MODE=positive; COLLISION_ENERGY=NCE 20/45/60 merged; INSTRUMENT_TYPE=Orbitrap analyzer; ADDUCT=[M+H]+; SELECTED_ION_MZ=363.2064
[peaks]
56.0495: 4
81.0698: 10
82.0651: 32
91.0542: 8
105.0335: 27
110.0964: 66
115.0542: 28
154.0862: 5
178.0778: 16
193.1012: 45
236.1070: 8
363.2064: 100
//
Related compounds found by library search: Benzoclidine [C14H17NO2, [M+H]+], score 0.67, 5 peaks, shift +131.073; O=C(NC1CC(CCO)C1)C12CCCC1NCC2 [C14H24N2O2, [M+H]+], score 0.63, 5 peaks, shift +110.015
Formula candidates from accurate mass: C23H26N2O2 (-0.8 ppm), C20H30ClF3 (+0.9 ppm), C18H27ClN6 (+1.5 ppm), C17H31ClF4O (-2.3 ppm), C11H29F2N6O3P (-4.3 ppm); 21 CHNOPSFCl formulas within 5 ppm
Determine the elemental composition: C23H26N2O2
Interpreted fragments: 193.1012 C15H13+; 178.0778 C14H10+; 115.0542 C9H7+; 110.0964 C7H12N+; 82.0651 C5H8N+
Which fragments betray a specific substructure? 91.0542 = benzyl/tropylium
What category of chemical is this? Tetrahydroisoquinolines / 1-phenyltetrahydroisoquinolines
What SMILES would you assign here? O=C(OC1CN2CCC1CC2)N1CCc2ccccc2C1c1ccccc1
What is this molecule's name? Solifenacin
